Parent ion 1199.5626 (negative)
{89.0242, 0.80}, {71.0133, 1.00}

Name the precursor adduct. [M+Cl]-. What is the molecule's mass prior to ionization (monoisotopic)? 1164.5928. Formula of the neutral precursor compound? C56H92O25. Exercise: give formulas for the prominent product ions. 89.0242 C3H5O3-; 71.0133 C3H3O2-. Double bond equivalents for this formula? 11. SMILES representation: C(COC1CCC2(C)C(=CCC3C2CCC2(C)C3CC3OC4(CCC(C)CO4)C(C)C32)C1)C(COC1OC(CO)C(OC2OC(CO)C(O)C(O)C2O)C(O)C1O)COC1OC(CO)C(OC2OC(CO)C(O)C(O)C2O)C(O)C1O. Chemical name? Glyco-diosgenin. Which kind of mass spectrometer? Orbitrap ID-X. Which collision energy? NCE 60%.
